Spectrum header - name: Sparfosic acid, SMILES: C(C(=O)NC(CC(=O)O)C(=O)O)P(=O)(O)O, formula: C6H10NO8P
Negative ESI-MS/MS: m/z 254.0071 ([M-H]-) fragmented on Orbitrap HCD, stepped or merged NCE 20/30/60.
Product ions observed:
- ≤ 5 %: 94.9899	76.9794	115.0033	71.0134
- 5–30 %: 138.9799	254.0064	88.0400	235.9959	96.9693	95.9852	120.9692
- > 30 %: 78.9586	137.9958	132.0298
